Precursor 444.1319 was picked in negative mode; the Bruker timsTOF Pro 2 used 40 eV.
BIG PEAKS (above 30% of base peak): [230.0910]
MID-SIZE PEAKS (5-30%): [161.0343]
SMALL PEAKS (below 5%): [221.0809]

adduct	[M+HCOO]-
neutral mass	399.1341
candidate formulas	C17H20F3N5OS (-0.9 ppm), C14H21N7O5S (+3.0 ppm), C16H18N9O2P (+4.0 ppm), C20H14FN9 (-4.8 ppm), C17H25F4NOS2 (+5.8 ppm); 135 CHNOPSFCl formulas within 10 ppm
formula	C17H20F3N5OS
precursor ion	C18H21F3N5O3S-
fragments	230.0910 C10H11F3N3-; 161.0343 C6H4F3N2-
smiles	Cc1cnc(CCNC(=O)N2CCN(c3ccc(C(F)(F)F)cn3)CC2)s1
